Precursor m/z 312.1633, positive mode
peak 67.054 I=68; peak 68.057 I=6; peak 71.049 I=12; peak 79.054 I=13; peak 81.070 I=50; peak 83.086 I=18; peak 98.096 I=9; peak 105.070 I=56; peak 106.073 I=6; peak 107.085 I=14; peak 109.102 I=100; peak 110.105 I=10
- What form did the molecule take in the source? [M+H]+
- What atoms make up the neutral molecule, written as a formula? C16H25NO3S
- Which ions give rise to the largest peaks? 109.102 C8H13+; 105.070 C8H9+; 83.086 C6H11+; 81.070 C6H9+; 67.054 C5H7+
- Deduced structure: Cc1ccc(C)c(S(=O)(=O)NC2CCOC(C(C)C)C2)c1
- MS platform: Bruker timsTOF Pro 2
- Collision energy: 40 eV
- CCS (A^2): 164.0
